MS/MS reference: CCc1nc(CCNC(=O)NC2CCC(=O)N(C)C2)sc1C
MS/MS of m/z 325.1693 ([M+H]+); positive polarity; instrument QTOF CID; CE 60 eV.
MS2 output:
101.0424 9
126.0379 23 C6H8NS+
127.0450 12 C6H9NS+
138.0377 10 C7H8NS+
139.0454 56 C7H9NS+
141.0611 64 C7H11NS+
142.0681 33 C7H12NS+
154.0691 100 C8H12NS+
Ion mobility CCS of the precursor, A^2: 173.6
